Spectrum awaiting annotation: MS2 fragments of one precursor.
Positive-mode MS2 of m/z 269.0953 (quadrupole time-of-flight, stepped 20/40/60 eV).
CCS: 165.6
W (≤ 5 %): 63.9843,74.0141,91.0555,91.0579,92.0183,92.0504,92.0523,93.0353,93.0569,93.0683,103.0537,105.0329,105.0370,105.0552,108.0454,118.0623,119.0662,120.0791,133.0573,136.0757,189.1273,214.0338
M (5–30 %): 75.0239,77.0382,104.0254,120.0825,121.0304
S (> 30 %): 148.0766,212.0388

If [M+H]+ is correct, the neutral compound is 269.0953 - 1.0073 = 268.0880 Da.
Taking C12H16N2O3S from the 30 candidates at 10 ppm (-0.5 ppm error, RDBE 6).
Product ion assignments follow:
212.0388 C9H10NO3S+, loss of C3H7N
148.0766 C9H10NO+, loss of C3H7NO2S
120.0791 C8H10N+, loss of C4H7NO3S
104.0254 C7H4O+, loss of C5H13N2O2S
92.0183 C2H6NOS+, loss of C10H11NO2
77.0382 C6H5+, loss of C6H12N2O3S; phenyl
75.0239 C6H3+, loss of C6H14N2O3S
Solution: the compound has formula C12H16N2O3S and SMILES C1(NC(=O)c2ccc(S(=O)(=O)NCC)cc2)CC1.
